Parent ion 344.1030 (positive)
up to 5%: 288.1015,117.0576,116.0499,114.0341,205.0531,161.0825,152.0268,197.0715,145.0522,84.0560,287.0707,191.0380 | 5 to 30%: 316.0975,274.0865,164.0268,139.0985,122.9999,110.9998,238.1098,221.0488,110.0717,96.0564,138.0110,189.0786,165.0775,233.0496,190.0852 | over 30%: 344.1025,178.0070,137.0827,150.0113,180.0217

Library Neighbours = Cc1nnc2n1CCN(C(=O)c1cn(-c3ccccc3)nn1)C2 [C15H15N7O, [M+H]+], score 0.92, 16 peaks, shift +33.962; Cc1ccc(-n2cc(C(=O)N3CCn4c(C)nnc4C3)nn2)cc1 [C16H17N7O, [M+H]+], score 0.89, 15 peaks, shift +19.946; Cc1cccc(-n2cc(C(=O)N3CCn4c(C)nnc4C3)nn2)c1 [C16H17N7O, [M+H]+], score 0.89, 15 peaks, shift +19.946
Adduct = [M+H]+
Candidate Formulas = C15H14ClN7O (+2.6 ppm), C10H14ClF4N7 (+6.4 ppm), C10H11F6N7 (-6.7 ppm), C9H19Cl2N7O3 (+9.0 ppm), C10H16F3N5O3S (+9.1 ppm); 84 CHNOPSFCl formulas within 10 ppm
Formula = C15H14ClN7O
Smiles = Cc1nnc2n1CCN(C(=O)c1cn(-c3ccccc3Cl)nn1)C2
Instrument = Bruker timsTOF Pro 2
Collision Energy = stepped 20/40/60 eV
Ccs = 185.4
